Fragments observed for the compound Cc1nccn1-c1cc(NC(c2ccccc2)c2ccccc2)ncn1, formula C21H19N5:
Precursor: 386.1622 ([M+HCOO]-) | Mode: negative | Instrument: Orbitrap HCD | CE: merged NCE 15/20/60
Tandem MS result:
81.0451 25 C4H5N2-
159.0672 14 C8H7N4-
340.1552 100 C21H18N5-
